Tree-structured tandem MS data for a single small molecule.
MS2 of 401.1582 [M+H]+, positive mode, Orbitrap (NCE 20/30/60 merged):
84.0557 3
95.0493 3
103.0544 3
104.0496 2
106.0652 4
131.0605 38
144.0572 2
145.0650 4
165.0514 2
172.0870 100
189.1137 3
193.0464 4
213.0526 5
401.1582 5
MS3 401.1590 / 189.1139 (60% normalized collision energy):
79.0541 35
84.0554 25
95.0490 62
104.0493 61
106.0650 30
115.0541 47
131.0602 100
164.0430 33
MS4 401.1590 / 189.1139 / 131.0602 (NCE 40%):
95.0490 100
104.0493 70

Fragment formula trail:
C21H20F3N4O+, minus C11H7F3O gives C10H13N4+, minus C2H6N2 gives C8H7N2+
{"formula": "C21H19F3N4O", "name": "N-[(5-methyl-1H-1,2,4-triazol-3-yl)(phenyl)methyl]-2-[4-(trifluoromethyl)phenyl]cyclopropane-1-carboxamide", "smiles": "FC(F)(F)c1ccc(C2CC2C(=O)NC(c2ccccc2)c2n[nH]c(C)n2)cc1"}
